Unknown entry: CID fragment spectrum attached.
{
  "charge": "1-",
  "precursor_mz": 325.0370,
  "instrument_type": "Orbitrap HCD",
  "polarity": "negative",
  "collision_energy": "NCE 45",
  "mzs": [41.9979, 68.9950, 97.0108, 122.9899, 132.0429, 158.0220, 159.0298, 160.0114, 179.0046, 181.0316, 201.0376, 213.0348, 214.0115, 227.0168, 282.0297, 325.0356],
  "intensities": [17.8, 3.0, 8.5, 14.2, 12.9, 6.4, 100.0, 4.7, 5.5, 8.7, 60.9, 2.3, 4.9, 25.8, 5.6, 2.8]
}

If [M-H]- is correct, the neutral compound is 325.0370 + 1.0073 = 326.0443 Da.
Even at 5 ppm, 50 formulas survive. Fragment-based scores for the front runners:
C11H11F4N2O3P -0.2 ppm, 92%
C10H7F5N4O3 +1.4 ppm, 92%
C13H9F3N4OS -2.0 ppm, 100%
C10H10N6O5S +2.9 ppm, 85%
C14H10F3N2O2P +3.3 ppm, 85%
Looks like C13H9F3N4OS is the answer: fragments fit, -2.0 ppm, RDBE 10.
Key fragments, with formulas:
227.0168 C8H2F3N4O-, loss of C5H6S
132.0429 C6H4N4-, loss of C7H4F3OS
122.9899 C6H3OS-, loss of C7H5F3N4
97.0108 C5H5S-, loss of C8H3F3N4O
41.9979 CNO-, loss of C12H8F3N3S; cyanate
Substructures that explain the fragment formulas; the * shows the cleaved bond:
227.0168 *C(=O)Nc1cnc2cc(C(F)(F)F)nn2c1
132.0429 *Nc1cnc2cc(*)nn2c1
122.9899 *C(=O)Cc1cccs1
97.0108 *Cc1cccs1
Conclusion: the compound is O=C(Cc1cccs1)Nc1cnc2cc(C(F)(F)F)nn2c1, formula C13H9F3N4OS.
